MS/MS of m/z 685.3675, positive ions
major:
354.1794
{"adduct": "[2M+Na]+", "neutral_mass": "331.1896", "formula": "C18H25N3O3", "fragments": "354.1794 C18H25N3NaO3+", "rdbe": "8", "instrument": "Bruker timsTOF Pro 2", "collision_energy": "60 eV", "ccs": "252.0"}
